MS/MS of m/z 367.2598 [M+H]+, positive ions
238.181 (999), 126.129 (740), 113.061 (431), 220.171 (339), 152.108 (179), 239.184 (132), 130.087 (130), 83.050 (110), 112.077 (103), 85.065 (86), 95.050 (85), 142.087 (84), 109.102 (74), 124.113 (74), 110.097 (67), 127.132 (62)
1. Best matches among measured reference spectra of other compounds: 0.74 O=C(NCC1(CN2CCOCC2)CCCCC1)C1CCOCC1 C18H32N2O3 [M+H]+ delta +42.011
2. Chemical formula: C20H34N2O4
3. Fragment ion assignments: 238.181 C14H24NO2+, 220.171 C14H22NO+, 152.108 C9H14NO+, 130.087 C6H12NO2+, 126.129 C8H16N+, 113.061 C6H9O2+, 112.077 C6H10NO+, 83.050 C5H7O+
4. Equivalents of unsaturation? 5
5. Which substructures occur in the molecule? amide; piperidine
6. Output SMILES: CC1CC(C(=O)NC(C)(C)C2CCN(C(=O)C3COC(C)C3)CC2)CO1
7. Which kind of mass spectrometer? Bruker timsTOF Pro 2
8. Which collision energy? 40 eV
9. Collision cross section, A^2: 187.2
